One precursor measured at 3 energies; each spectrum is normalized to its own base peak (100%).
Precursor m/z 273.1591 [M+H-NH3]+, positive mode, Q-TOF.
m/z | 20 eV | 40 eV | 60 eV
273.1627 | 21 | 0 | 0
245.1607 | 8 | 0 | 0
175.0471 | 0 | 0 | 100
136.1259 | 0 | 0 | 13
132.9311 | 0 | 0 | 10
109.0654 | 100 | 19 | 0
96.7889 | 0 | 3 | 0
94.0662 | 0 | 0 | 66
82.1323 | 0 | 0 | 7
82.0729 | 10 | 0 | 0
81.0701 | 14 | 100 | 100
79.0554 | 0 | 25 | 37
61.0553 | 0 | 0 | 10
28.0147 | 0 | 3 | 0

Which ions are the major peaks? 109.0654 C7H9O+, 94.0662 C6H8N+, 81.0701 C6H9+, 79.0554 C6H7+
Q: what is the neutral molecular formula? C16H23N3O2
In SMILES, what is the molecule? CC(C)c1ccc(C(=O)NC2CCCCC2C(N)=O)nc1
